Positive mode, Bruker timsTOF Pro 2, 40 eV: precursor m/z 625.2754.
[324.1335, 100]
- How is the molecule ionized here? [2M+Na]+
- Molecular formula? C16H19N3O3
